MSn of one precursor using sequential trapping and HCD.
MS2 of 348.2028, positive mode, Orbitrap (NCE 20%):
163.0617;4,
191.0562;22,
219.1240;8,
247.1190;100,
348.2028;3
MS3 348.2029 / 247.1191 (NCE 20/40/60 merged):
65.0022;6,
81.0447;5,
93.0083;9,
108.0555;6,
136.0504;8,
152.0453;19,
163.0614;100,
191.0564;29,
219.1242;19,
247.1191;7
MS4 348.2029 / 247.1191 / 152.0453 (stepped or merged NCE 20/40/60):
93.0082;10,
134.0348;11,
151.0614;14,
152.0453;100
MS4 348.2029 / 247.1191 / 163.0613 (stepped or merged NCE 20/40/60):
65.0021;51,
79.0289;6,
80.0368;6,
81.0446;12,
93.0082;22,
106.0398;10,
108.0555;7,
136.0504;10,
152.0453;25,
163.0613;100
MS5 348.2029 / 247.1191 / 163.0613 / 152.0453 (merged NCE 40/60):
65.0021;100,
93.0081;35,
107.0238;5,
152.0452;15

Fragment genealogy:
C17H26N5O3+, minus C5H11NO gives C12H15N4O2+, minus C5H8O gives C7H7N4O+
Question: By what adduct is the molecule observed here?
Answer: [M+H]+
Question: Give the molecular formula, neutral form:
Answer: C17H25N5O3
Question: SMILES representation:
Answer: O=C(Cn1nc(C)c2cnn(C(C)(C)C)c2c1=O)NCC1CCCO1
